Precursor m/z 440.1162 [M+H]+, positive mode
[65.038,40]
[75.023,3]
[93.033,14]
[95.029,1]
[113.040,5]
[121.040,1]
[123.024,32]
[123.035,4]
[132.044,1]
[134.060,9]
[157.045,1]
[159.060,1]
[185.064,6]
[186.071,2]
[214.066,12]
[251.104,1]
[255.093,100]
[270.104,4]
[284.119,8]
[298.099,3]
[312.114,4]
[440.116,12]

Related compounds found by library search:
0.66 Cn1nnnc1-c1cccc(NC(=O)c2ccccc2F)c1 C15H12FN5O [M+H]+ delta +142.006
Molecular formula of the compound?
C23H19ClFN3O3
Which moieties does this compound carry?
amide; benzene ring; aryl fluoride; aryl chloride
Proposed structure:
CC(=NNC(=O)COc1ccccc1Cl)c1ccc(NC(=O)c2cccc(F)c2)cc1
Instrument:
Orbitrap ID-X, MSn scans merged into one pseudo-MS2
Collision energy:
merged NCE 20/30/40/60
